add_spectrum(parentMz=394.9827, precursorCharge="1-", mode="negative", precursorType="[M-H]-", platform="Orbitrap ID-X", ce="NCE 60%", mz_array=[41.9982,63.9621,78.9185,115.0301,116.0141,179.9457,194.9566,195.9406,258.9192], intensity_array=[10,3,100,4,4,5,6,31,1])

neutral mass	395.9892
precursor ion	C14H12BrN4O3S-
fragments	179.9457 C7H3BrN-; 78.9185 Br-; 41.9982 CNO-
diagnostic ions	78.9185 = bromide, 41.9982 = cyanate
formula	C14H13BrN4O3S
rdbe	10
groups	amide; nitrile; sulfonamide; benzene ring; pyrazole; aryl bromide
smiles	Cc1c(CC(=O)NS(=O)(=O)c2cc(Br)cc(C#N)c2)cnn1C
